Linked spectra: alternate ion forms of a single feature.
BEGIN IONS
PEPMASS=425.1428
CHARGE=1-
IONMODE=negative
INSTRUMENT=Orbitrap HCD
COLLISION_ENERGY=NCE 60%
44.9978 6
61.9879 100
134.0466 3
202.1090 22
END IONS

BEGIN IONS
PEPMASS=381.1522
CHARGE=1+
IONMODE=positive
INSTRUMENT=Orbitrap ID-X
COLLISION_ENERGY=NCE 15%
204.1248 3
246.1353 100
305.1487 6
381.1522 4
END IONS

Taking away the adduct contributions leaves 380.1446 from 425.1428 as [M+HCOO]-; 380.1449 from 381.1522 as [M+H]+.
1. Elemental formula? C15H20N6O6
2. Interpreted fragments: from the [M+HCOO]- precursor, 61.9879 NO3-; 44.9978 CHO2-
3. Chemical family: Purine nucleosides
4. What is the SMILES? O=[N+]([O-])OCC1OC(n2cnc3c(NC4CCCC4)ncnc32)C(O)C1O
5. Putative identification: Trabodenoson
